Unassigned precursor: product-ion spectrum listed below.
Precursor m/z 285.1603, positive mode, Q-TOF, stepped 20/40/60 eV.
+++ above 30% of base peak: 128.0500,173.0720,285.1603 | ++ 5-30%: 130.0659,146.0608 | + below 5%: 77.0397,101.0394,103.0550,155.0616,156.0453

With [M+H]+ as the ion type, we get M = 285.1603 - 1.0073 = 284.1530.
Formula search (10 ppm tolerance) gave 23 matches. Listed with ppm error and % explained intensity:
C8H22FN6O2P +1.5 ppm, 96%
C17H20N2O2 +1.9 ppm, 99%
C7H18F2N8O2 +3.3 ppm, 78%
Going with C17H20N2O2 here - most fragments fit it, +1.9 ppm off, RDBE 9.
Explaining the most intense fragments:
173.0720 C10H9N2O+, loss of C7H12O
130.0659 C9H8N+, loss of C8H13NO2
128.0500 C9H6N+, loss of C8H15NO2
Here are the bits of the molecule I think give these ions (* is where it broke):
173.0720 *NC(=O)c1cnc2ccccc2c1
130.0659 *c1cnc2ccccc2c1
128.0500 *c1cnc2ccccc2c1
Our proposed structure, O=C(NC1(CCO)CCCC1)c1cnc2ccccc2c1, matches the formula C17H20N2O2.
